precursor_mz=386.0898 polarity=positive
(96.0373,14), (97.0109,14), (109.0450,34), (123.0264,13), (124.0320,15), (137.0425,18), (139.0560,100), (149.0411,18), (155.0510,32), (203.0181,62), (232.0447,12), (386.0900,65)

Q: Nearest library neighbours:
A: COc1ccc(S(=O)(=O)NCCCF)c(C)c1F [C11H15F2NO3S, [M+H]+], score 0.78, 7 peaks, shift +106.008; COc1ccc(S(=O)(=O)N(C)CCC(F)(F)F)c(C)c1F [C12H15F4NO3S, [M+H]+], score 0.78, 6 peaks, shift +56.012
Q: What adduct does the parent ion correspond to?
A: [M+H]+
Q: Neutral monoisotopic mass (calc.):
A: 385.0818
Q: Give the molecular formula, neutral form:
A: C17H20FNO4S2
Q: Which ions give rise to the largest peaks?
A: 203.0181 C8H8FO3S+, 149.0411 C9H9S+, 139.0560 C8H8FO+, 124.0320 C7H5FO+, 123.0264 C7H7S+, 109.0450 C7H6F+, 97.0109 C5H5S+, 96.0373 C6H5F+
Q: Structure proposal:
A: COc1ccc(S(=O)(=O)N2CC(CO)C(c3ccsc3)C2)c(C)c1F
Q: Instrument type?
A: Bruker timsTOF Pro 2
Q: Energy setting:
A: stepped 20/40/60 eV
Q: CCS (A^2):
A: 183.9
